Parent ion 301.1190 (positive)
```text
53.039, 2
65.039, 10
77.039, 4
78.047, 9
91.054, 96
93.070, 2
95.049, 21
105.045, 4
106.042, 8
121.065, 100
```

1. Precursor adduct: [M+H]+
2. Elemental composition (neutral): C16H16N2O4
3. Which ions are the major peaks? 121.065 C8H9O+; 106.042 C7H6O+; 105.045 C6H5N2+; 95.049 C6H7O+; 91.054 C7H7+; 78.047 C6H6+; 77.039 C6H5+; 65.039 C5H5+
4. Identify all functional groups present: carboxylic acid, amide, methoxy, benzene ring, pyridine
5. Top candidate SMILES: COc1cccc(CN(C)C(=O)c2ccc(C(=O)O)cn2)c1
6. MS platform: Orbitrap ID-X
7. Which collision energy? NCE 60
